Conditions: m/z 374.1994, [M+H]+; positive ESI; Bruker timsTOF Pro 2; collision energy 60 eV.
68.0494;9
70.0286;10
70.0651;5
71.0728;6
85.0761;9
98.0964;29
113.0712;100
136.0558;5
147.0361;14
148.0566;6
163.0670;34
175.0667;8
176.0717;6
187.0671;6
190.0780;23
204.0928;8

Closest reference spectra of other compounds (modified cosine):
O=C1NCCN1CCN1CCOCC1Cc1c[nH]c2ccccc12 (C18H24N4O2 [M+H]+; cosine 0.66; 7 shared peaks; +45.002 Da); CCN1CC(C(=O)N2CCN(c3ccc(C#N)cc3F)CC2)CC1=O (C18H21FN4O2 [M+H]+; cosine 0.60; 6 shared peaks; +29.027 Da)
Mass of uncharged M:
373.1914
Candidate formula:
C19H24FN5O2
Putative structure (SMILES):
CN(C)C1CCN(C(=O)C(=O)N2CCN(c3ccc(F)cc3C#N)CC2)C1
